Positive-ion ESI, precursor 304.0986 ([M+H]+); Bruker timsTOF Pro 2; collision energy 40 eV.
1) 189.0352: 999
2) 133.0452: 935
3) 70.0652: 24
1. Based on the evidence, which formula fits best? C16H14FNO4
2. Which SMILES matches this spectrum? O=C(O)C1CCCN1C(=O)c1ccc(-c2ccccc2F)o1
